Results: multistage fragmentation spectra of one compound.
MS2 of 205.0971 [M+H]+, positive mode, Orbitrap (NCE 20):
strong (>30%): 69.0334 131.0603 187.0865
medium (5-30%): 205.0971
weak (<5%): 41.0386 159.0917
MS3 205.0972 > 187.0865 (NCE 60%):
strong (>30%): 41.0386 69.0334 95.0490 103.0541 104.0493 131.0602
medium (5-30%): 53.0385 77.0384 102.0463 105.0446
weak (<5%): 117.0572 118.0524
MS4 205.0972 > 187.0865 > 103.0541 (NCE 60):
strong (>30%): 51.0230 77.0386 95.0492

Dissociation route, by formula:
C11H13N2O2+ -(H2O)-> C11H11N2O+
Question: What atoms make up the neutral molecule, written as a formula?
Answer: C11H12N2O2
Question: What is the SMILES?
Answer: CC(Cn1ncc2ccccc21)C(=O)O
